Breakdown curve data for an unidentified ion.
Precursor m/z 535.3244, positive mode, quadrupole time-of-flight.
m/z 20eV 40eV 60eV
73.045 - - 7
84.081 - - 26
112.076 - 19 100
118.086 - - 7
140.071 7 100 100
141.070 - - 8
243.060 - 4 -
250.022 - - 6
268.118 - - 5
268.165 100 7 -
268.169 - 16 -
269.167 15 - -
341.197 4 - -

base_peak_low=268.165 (C13H22N3O3+); base_peak_high=112.076 (C6H10NO+)
{"adduct": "[2M+H]+", "formula": "C13H21N3O3", "smiles": "CC1CC(=O)NCCN1C(=O)CN1CCCCC1=O"}
